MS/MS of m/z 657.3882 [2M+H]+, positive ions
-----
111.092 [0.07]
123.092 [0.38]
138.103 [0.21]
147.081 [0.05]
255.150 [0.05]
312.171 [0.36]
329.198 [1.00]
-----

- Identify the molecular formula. C18H24N4O2
- Interpreted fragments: 329.198 C18H25N4O2+, 312.171 C18H22N3O2+, 123.092 C7H11N2+
- Write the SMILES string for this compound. COc1cccc2c1CCC2(N)C(=O)NCc1c(C)nn(C)c1C
- Identified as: 1-amino-4-methoxy-N-[(1,3,5-trimethyl-1H-pyrazol-4-yl)methyl]-2,3-dihydro-1H-indene-1-carboxamide
- Instrument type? Bruker timsTOF Pro 2
- Which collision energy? 20/40/60 eV combined
- CCS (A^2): 251.6
